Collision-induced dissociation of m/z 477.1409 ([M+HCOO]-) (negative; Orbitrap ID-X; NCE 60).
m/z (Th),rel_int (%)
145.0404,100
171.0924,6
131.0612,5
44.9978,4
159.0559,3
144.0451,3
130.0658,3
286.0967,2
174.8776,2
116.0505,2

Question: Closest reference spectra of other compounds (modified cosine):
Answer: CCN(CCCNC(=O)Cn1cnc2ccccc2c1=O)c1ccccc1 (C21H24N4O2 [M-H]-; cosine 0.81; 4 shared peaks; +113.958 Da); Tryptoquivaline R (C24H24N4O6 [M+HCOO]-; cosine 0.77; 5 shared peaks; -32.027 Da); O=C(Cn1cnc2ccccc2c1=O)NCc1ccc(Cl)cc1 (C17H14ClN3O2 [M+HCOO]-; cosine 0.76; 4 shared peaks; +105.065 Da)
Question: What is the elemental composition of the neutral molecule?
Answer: C23H20N4O5
Question: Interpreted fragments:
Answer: 171.0924 C11H11N2-; 145.0404 C8H5N2O-; 131.0612 C8H7N2-
Question: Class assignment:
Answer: Organic acids and derivatives > Carboxylic acids and derivatives > Amino acids, peptides, and analogues
Question: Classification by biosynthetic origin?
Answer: Alkaloids / Anthranilic acid alkaloids / Quinazoline alkaloids
Question: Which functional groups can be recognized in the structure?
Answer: lactone, lactam, benzene ring, pyrimidine
Question: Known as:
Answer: Tryptoquivaline G
Question: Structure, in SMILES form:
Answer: CC1(C)C(=O)N2c3ccccc3C3(CC(n4cnc5ccccc5c4=O)C(=O)O3)C2N1O
Question: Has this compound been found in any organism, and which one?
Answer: Aspergillus fumigatus
